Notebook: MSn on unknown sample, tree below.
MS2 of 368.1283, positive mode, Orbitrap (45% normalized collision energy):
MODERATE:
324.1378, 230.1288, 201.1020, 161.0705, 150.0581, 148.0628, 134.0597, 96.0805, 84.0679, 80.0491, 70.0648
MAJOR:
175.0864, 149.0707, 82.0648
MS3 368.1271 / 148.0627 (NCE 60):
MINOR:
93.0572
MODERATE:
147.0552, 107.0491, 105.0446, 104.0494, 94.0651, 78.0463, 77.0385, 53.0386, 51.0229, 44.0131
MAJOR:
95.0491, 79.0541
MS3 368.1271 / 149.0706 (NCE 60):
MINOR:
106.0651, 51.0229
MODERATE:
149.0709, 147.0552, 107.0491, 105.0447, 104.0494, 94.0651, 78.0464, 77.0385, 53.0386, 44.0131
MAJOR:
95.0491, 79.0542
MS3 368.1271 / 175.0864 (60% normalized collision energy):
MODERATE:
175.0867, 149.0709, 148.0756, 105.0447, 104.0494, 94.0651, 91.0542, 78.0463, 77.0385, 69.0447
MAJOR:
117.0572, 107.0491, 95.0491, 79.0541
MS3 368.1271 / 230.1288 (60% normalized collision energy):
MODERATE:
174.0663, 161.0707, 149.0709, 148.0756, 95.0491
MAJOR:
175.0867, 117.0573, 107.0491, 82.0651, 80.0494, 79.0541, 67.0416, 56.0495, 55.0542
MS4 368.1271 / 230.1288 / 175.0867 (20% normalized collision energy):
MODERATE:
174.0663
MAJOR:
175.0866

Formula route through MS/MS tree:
C16H22N3O5S+, minus C8H14NO4S gives C8H8N2O+
C16H22N3O5S+, minus C8H13NO4S gives C8H9N2O+
C16H22N3O5S+, minus C6H11NO4S gives C10H11N2O+
C16H22N3O5S+, minus C3H6O4S gives C13H16N3O+, minus C3H5N gives C10H11N2O+
Which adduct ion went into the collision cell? [M+H]+
Which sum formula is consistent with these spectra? C16H21N3O5S
Annotation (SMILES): Cc1ccc2oc(N3CCN(CCS(=O)(=O)CC(=O)O)CC3)nc2c1
